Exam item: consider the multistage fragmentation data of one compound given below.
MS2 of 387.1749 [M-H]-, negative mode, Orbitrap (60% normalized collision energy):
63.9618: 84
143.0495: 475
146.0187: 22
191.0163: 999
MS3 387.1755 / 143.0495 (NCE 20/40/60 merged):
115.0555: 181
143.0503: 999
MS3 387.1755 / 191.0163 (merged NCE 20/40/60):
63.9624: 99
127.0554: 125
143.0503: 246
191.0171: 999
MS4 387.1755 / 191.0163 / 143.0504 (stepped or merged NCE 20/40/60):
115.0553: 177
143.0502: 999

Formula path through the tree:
C21H27N2O3S-, minus C11H20N2O gives C10H7O2S-, minus OS gives C10H7O-
formula	C21H28N2O3S
smiles	CCCCC1CCC(C(=O)NNS(=O)(=O)c2ccc3ccccc3c2)CC1
